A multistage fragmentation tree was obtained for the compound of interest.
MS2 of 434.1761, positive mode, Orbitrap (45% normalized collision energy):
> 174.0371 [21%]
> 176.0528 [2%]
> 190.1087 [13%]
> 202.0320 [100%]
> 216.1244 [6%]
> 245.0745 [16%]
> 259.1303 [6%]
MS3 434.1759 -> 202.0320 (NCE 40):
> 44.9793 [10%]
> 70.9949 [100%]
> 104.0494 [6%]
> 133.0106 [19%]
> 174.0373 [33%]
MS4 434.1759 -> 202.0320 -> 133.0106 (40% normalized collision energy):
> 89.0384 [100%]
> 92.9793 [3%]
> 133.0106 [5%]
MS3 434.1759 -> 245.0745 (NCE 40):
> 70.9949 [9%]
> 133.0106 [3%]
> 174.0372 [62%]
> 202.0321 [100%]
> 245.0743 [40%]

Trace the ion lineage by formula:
C22H24N7OS+ -(C11H16N6)-> C11H8NOS+
C22H24N7OS+ -(C9H11N5)-> C13H13N2OS+
Identify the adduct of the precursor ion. [M+H]+
Formula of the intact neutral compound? C22H23N7OS
What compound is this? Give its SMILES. Cc1cc(C)n(-c2cc(NCCNC(=O)c3sc(-c4ccccc4)nc3C)ncn2)n1
